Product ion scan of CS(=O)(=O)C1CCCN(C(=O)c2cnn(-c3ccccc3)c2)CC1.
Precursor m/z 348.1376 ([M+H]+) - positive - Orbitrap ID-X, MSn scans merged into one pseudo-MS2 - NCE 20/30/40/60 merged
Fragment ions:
LARGE (> 30 %) | 171.0553 [C10H7N2O+]
MEDIUM (5–30 %) | 95.0491 [C6H7O+] / 116.0494 / 89.0385 / 77.0385 [C6H5+] / 104.0494 [C7H6N+] / 63.0229 / 348.1372 [C17H22N3O3S+]
